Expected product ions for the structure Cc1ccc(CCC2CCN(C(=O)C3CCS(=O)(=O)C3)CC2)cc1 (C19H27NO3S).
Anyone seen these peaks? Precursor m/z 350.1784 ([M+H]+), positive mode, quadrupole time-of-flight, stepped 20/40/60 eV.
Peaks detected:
85.0109 4, 105.0704 17,
129.0009 11, 131.0858 6,
145.1016 4, 147.0111 6,
204.1751 64, 258.1851 2,
350.1789 100
Collision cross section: 190.3
